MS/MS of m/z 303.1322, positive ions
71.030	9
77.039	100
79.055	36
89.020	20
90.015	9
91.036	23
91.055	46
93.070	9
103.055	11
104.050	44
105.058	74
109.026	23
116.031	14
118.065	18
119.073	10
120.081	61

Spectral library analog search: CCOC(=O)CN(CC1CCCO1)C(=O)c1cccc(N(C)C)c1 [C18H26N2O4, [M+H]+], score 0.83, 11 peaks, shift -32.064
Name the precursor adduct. [M+H]+
Formula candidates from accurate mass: C14H17F3N2O2 (+2.4 ppm), C12H22N4OS2 (+4.7 ppm), C11H24ClFN2O2S (+6.0 ppm), C16H24ClFS (-7.3 ppm); 38 CHNOPSFCl formulas within 10 ppm
Proposed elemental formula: C14H17F3N2O2
Top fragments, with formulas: 120.081 C8H10N+; 105.058 C7H7N+; 104.050 C7H6N+; 91.055 C7H7+; 91.036 C4H5F2+
Give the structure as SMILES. CN(C)c1cccc(C(=O)N2CCC(O)(C(F)(F)F)C2)c1
Which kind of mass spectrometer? Bruker timsTOF Pro 2
CE: 60 eV
Collision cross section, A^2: 166.0
